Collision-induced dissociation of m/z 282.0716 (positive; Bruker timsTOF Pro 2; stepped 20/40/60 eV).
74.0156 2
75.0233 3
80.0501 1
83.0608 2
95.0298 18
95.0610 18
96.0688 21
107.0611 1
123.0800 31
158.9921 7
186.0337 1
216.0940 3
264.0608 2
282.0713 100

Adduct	[M+H]+
Neutral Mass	281.0634
Formula	C12H12FN3O2S
Precursor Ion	C12H13FN3O2S+
Groups	sulfonamide, benzene ring, pyrimidine, aryl fluoride
Smiles	Cc1cc(C)nc(NS(=O)(=O)c2cccc(F)c2)n1
Name	N-(4,6-dimethylpyrimidin-2-yl)-3-fluorobenzene-1-sulfonamide
